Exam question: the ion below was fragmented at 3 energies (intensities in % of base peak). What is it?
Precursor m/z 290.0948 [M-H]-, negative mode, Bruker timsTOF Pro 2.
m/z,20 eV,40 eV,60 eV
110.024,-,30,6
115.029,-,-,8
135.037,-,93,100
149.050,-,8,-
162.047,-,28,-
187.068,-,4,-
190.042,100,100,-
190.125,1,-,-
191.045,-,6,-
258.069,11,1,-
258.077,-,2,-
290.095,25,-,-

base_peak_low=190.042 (C9H5FN3O-); base_peak_high=135.037 (C7H4FN2-)
Dominant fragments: 258.069 C13H9FN3O2-; 190.042 C9H5FN3O-; 162.047 C8H5FN3-; 135.037 C7H4FN2-; 110.024 C5H4NO2-. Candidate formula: C14H14FN3O3. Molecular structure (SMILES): COC(=O)C1(C(=O)NCc2nc3cc(F)ccc3[nH]2)CC1.
